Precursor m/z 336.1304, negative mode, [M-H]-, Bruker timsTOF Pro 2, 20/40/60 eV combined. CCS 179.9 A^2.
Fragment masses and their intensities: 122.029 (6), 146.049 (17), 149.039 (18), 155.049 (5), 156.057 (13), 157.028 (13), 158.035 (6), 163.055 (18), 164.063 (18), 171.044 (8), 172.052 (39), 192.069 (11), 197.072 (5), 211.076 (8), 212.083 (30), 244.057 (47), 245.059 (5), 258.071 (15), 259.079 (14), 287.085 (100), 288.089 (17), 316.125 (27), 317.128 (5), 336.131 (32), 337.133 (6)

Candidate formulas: C15H26ClFNO2P (+0.9 ppm), C15H20FN5OS (+1.2 ppm), C13H25FN3O2PS (-3.7 ppm), C11H22F3NO7 (+8.4 ppm); 47 CHNOPSFCl formulas within 10 ppm. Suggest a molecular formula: C15H20FN5OS. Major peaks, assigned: 316.125 C15H18N5OS-, 287.085 C13H13N5OS-, 192.069 C8H7FN5-. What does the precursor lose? FH (hydrogen fluoride) to 316.125. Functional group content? amide; thioether; benzene ring; aryl fluoride. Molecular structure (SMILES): CCSC(C(=O)Nc1cc(-n2nnnc2C)ccc1F)C(C)C.
